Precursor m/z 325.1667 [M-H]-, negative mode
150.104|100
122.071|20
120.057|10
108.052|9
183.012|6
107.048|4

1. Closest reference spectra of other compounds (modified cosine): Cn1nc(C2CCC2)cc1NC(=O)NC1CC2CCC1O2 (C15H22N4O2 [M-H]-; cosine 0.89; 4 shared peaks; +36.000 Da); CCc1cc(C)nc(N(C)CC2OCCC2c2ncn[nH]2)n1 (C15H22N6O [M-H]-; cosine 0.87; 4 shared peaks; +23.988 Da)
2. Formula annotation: C18H22N4O2
3. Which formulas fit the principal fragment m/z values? 150.104 C8H12N3-, 122.071 C6H8N3-, 120.057 C6H6N3-
4. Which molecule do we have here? 2-[(5-cyclobutyl-4-methyl-4H-1,2,4-triazol-3-yl)methyl]-1,2,3,4-tetrahydroisoquinoline-4-carboxylic acid
5. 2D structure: c1cccc2c1C(C(=O)O)CN(Cc1nnc(C3CCC3)n1C)C2
6. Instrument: Bruker timsTOF Pro 2
7. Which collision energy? 20/40/60 eV combined
8. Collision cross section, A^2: 201.2
